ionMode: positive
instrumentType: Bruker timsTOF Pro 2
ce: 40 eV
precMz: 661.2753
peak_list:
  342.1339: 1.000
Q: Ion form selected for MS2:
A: [2M+Na]+
Q: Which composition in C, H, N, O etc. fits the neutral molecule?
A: C18H17N5O
